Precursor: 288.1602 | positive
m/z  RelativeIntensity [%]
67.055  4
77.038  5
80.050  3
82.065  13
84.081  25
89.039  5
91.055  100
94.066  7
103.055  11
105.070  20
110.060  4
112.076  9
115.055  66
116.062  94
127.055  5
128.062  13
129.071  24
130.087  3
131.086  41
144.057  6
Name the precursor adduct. [M+H]+. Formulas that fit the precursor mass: C14H22FNO4 (-1.3 ppm), C17H21NO3 (+2.7 ppm), C15H23F2NS (+3.5 ppm), C12H21F4NO2 (+7.2 ppm); 17 CHNOPSFCl formulas within 10 ppm. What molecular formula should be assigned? C17H21NO3. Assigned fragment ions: 131.086 C10H11+, 116.062 C9H8+, 115.055 C9H7+, 91.055 C7H7+, 84.081 C5H10N+. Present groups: carboxylic acid, amide, benzene ring, piperidine. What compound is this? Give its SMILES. C1(C(=O)O)CCN(C(=O)CC=Cc2ccc(C)cc2)CC1. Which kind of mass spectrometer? Bruker timsTOF Pro 2. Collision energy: 60 eV. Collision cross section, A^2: 170.5.
